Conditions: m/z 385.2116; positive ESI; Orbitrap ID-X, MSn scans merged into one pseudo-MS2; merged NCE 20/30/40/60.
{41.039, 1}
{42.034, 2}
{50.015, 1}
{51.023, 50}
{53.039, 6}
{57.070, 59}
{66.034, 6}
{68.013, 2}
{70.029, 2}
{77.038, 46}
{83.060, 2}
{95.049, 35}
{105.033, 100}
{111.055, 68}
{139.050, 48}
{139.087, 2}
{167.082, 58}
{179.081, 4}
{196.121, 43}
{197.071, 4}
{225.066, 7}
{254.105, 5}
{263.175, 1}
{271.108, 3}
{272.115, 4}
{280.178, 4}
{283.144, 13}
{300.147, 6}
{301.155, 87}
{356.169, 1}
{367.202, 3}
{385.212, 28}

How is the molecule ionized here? [M+H]+. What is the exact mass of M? 384.2049. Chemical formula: C22H28N2O4. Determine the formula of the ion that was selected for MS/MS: C22H29N2O4+. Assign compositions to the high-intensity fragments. 301.155 C17H21N2O3+; 283.144 C17H19N2O2+; 196.121 C10H16N2O2+; 105.033 C7H5O+; 77.038 C6H5+; 66.034 C4H4N+; 57.070 C4H9+; 51.023 C4H3+. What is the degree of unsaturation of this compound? 10. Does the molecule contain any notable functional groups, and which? amide, benzene ring. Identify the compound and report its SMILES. CCOc1cc(NC(=O)C(C)(C)C)c(OCC)cc1NC(=O)c1ccccc1.
